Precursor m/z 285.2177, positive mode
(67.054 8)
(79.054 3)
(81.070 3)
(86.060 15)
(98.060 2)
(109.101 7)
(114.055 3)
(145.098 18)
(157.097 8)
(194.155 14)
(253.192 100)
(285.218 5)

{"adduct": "[M+H]+", "formula": "C15H28N2O3", "fragments": "253.192 C14H25N2O2+, 194.155 C12H20NO+, 157.097 C7H13N2O2+, 145.098 C6H13N2O2+, 86.060 C4H8NO+", "neutral_losses": "CH4O (methanol) to 253.192", "smiles": "CNC(=O)C1CN(CC2(OC)CCCCCC2)CCO1", "name": "4-[(1-methoxycycloheptyl)methyl]-N-methylmorpholine-2-carboxamide", "instrument": "Bruker timsTOF Pro 2", "collision_energy": "stepped 20/40/60 eV", "ccs": "167.8"}
